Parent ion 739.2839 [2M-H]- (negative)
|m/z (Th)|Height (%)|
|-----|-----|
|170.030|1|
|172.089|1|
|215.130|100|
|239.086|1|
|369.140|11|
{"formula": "C19H22N4O2S", "fragments": "215.130 C12H15N4-", "smiles": "O=S(=O)(Cc1ccccc1)N1CCN(Cc2nc3ccccc3[nH]2)CC1", "instrument": "Bruker timsTOF Pro 2", "collision_energy": "60 eV", "ccs": "257.8"}
